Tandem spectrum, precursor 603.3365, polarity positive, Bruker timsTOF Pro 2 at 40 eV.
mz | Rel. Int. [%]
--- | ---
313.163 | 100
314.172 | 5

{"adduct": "[2M+Na]+", "neutral_mass": "290.1743", "formula": "C15H22N4O2", "fragments": "313.163 C15H22N4NaO2+"}
